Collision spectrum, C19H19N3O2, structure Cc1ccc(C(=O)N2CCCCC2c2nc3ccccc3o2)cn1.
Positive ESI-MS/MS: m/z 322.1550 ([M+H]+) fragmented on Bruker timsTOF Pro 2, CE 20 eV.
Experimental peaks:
mz=92.0502 height=3
mz=120.0449 height=100
mz=189.1026 height=12
mz=203.1182 height=25
mz=239.0819 height=4
mz=322.1556 height=70
